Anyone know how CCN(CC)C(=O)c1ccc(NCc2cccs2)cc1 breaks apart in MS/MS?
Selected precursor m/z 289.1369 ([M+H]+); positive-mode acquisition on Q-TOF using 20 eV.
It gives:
(97.0115; 6) <C5H5S+>
(100.0763; 5) <C5H10NO+>
(216.0484; 100) <C12H10NOS+>
(218.0456; 6)
(289.1374; 33) <C16H21N2OS+>
CCS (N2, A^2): 172.8
